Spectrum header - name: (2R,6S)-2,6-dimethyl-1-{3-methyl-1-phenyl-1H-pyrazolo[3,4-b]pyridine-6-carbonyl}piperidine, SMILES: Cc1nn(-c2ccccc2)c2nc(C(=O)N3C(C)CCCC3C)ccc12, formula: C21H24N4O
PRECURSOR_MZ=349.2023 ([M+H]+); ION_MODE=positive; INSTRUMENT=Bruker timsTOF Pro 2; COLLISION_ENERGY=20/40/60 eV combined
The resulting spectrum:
208.0874:100[C13H10N3+] 349.2029:75[C21H25N4O+] 167.0607:30 236.0822:17[C14H10N3O+] 77.0386:16[C6H5+] 193.0638:13 181.0763:12 253.1086:10[C14H13N4O+] 140.0497:4 235.0980:3[C14H11N4+] 279.1238:3[C16H15N4O+] 226.0975:3[C13H12N3O+] 254.1073:2 105.0448:2
